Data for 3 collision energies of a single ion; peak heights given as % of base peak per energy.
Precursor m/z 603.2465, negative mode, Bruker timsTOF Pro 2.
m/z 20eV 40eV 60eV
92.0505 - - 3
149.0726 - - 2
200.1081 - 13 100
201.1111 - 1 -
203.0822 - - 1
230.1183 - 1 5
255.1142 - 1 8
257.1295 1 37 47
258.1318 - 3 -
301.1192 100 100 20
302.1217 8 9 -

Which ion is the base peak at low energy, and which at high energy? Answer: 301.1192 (C16H17N2O4-) and 200.1081 (C13H14NO-), respectively.
ADDUCT	[2M-H]-
FRAGMENTS	301.1192 C16H17N2O4-; 257.1295 C15H17N2O2-; 200.1081 C13H14NO-
FORMULA	C16H18N2O4
SMILES	O=C(O)CNC(=O)c1ccc(NC(=O)C2CC3(CC3)C2)cc1
